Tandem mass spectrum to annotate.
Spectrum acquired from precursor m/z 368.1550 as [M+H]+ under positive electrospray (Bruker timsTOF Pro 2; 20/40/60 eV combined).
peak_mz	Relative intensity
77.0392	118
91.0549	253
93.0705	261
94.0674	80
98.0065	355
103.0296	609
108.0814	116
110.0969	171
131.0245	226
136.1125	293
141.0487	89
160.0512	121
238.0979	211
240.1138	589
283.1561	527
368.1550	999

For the [M+H]+ case the neutral comes to 368.1550 - 1.0073 = 367.1477 Da.
Formula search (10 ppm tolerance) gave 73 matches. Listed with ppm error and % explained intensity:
C16H22FN5O2S -0.3 ppm, 93%
C11H23ClFN9S +2.1 ppm, 83%
C19H21N5OS +2.8 ppm, 98%
Most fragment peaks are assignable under C19H21N5OS, so it is kept (+2.8 ppm, RDBE 12).
Main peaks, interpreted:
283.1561 C16H19N4O+, loss of C3H3NS
240.1138 C14H14N3O+, loss of C5H8N2S
136.1125 C9H14N+, loss of C10H8N4OS
103.0296 C6H3N2+, loss of C13H19N3OS
98.0065 C4H4NS+, loss of C15H18N4O
Matched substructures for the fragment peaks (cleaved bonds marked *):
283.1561 *CN(C)C1CC12CCN(C(=O)c1ccc(C#N)cn1)CC2
240.1138 *C1CC12CCN(C(=O)c1ccc(C#N)cn1)CC2
103.0296 *c1ccc(C#N)cn1
98.0065 *Cc1nccs1
The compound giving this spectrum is 6-(1-{methyl[(1,3-thiazol-2-yl)methyl]amino}-6-azaspiro[2.5]octane-6-carbonyl)pyridine-3-carbonitrile, C19H21N5OS, SMILES CN(Cc1nccs1)C1CC12CCN(C(=O)c1ccc(C#N)cn1)CC2.
